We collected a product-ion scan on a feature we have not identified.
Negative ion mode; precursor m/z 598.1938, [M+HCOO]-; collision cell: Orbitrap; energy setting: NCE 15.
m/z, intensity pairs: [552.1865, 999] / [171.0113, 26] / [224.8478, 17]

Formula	C26H23F4N9O
Smiles	N#CCC1(n2cc(-c3ncnc4[nH]ccc34)cn2)CN(C2CCN(C(=O)c3ccnc(C(F)(F)F)c3F)CC2)C1
Name	Itacitinib
